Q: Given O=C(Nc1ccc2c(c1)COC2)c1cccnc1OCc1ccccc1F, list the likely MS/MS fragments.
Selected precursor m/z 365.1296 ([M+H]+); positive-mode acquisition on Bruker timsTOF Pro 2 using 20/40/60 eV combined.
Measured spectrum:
faint, up to 5%: 83.0298 248.0728 317.1092 365.1304 | moderate, 5 to 30%: 122.0246 347.1199 | intense, over 30%: 109.0459 230.0627
CCS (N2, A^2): 185.7
